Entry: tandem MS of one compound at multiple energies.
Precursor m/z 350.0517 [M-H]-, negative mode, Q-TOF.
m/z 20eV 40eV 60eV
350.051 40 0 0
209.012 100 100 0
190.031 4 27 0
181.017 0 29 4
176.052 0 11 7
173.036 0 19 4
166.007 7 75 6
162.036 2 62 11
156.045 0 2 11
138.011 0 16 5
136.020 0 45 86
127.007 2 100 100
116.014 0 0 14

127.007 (C5H4ClN2-) becomes the base peak at high energy, while 209.012 (C9H6ClN2O2-) holds that role at low energy.
Formula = C16H12ClF2N3O2
Smiles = c1cc(F)cc(F)c1N1CC(C(=O)Nc2ccc(Cl)cn2)CC1=O
